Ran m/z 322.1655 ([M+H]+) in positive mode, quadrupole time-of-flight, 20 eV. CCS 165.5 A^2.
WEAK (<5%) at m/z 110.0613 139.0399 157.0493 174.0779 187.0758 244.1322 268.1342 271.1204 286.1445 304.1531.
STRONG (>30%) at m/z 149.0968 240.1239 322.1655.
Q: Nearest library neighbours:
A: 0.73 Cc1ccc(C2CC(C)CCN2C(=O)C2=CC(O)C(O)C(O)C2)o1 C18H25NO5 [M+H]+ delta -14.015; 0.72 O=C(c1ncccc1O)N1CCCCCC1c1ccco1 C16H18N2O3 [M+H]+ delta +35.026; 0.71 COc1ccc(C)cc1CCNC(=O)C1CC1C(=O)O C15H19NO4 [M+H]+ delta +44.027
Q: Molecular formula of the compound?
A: C17H23NO5
Q: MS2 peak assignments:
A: 304.1531 C17H22NO4+, 240.1239 C12H18NO4+, 149.0968 C10H13O+
Q: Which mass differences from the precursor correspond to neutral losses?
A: H2O (water) to 304.1531
Q: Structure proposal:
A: Cc1ccc(C2CCCCN2C(=O)C2=CC(O)C(O)C(O)C2)o1
